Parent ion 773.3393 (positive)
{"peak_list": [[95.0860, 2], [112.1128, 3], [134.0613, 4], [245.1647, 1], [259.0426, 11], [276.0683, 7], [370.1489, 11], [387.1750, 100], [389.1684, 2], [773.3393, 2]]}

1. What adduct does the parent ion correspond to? [2M+H]+
2. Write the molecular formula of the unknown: C21H26N2O3S
3. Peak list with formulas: 259.0426 C14H11O3S+; 134.0613 C8H8NO+
4. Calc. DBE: 10
5. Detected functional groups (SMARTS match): amide; sulfone; primary amine; benzene ring
6. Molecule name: 3-[(benzenesulfonyl)methyl]-N-[(1r,4r)-4-(aminomethyl)cyclohexyl]benzamide
7. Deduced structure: NCC1CCC(NC(=O)c2cccc(CS(=O)(=O)c3ccccc3)c2)CC1
8. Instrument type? Bruker timsTOF Pro 2
9. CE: stepped 20/40/60 eV
10. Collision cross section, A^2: 277.8
